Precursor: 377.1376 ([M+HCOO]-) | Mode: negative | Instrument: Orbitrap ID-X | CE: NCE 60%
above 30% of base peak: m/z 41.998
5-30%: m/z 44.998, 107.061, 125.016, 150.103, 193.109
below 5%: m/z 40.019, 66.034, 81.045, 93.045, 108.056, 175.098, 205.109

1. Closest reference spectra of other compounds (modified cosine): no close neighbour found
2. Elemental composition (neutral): C17H21ClN4O
3. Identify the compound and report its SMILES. CN1CCCC1c1cc(C(=O)NCCc2ccc(Cl)cc2)n[nH]1
